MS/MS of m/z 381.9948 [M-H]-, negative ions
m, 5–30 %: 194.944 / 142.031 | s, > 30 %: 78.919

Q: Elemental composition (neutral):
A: C16H10BrN5O2
Q: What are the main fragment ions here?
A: 194.944 C8H4BrO-, 142.031 C9H4NO-, 78.919 Br-
Q: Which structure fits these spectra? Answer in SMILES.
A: O=C(Nc1cccc(-c2nnn[nH]2)c1)c1cc2cc(Br)ccc2o1
Q: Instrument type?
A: Bruker timsTOF Pro 2
Q: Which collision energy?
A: 40 eV
Q: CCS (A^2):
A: 191.3
